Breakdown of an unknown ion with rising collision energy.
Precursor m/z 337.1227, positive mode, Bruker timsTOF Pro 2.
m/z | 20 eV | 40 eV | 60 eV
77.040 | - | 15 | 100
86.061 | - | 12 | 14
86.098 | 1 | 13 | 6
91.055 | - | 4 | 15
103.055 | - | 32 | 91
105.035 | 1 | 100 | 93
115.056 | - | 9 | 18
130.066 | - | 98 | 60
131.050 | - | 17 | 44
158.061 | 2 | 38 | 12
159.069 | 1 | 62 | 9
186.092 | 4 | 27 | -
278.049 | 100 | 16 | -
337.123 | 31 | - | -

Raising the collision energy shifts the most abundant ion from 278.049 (C13H12NO4S+) to 77.040 (C6H5+).
{"adduct": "[M+H]+", "formula": "C16H20N2O4S", "smiles": "CCCNC(=O)C(C)S(=O)(=O)Cc1cc(-c2ccccc2)on1"}
